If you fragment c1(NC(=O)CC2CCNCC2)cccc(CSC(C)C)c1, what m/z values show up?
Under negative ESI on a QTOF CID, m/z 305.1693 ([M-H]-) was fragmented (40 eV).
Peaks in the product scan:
230.1425	100
132.0454	18
305.1693	13
105.0584	8
180.0854	5
106.0663	4
Ion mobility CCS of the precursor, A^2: 183.9
